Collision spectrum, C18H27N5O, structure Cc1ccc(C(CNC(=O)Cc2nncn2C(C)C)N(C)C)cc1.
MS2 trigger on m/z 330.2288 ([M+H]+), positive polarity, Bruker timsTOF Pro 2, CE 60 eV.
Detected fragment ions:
m/z (Th):
82.040, 92.052, 105.070, 115.055, 117.070, 118.065, 119.073, 121.076, 134.096, 170.096, 182.083
I(rel):
405, 317, 192, 1000, 854, 341, 178, 135, 809, 98, 192
ann:
C3H4N3+, -, C8H9+, C9H7+, C9H9+, -, -, -, C9H12N+, -, -
